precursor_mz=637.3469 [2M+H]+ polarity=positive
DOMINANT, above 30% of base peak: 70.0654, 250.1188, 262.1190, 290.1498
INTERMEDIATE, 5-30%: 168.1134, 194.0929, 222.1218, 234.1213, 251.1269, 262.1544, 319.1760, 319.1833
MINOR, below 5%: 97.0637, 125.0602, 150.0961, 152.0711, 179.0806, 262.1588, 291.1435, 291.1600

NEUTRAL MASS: 318.1692
FORMULA: C16H22N4O3
FRAGMENTS: 290.1498 C15H20N3O3+; 262.1190 C13H16N3O3+; 250.1188 C12H16N3O3+; 194.0929 C9H12N3O2+; 70.0654 C4H8N+
DIAGNOSTIC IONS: 70.0654 = pyrrolinium (proline/pyrrolidine immonium)
RDBE: 8
SMILES: Cc1noc(C2CCN(C(=O)C3CC(=O)N(C4CC4)C3)CC2)n1
INSTRUMENT: Bruker timsTOF Pro 2
COLLISION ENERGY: 60 eV
CCS: 247.9
